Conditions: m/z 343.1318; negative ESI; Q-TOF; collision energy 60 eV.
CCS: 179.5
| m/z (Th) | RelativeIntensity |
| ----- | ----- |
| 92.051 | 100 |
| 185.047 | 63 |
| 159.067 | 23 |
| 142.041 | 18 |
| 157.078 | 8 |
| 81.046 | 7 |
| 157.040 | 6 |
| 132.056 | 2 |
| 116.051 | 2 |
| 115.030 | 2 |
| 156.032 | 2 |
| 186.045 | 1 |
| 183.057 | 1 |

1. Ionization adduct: [M-H]-
2. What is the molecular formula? C19H16N6O
3. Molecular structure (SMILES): Cc1c(C(=O)Nc2cccc(-c3nnc[nH]3)c2)cnn1-c1ccccc1
4. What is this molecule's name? 5-methyl-1-phenyl-N-[3-(4H-1,2,4-triazol-3-yl)phenyl]-1H-pyrazole-4-carboxamide
